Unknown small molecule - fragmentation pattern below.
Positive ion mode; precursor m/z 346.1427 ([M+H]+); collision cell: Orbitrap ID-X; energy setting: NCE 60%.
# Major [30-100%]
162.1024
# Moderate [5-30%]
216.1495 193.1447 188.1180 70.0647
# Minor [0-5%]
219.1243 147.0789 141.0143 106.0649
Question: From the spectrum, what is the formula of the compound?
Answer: C17H20ClN5O
Question: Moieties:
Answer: aniline nitrogen; piperidine; pyrimidine; aryl chloride
Question: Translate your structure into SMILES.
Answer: C1CCc2c(ncnc2N2CCC(Oc3ncc(Cl)cn3)CC2)C1
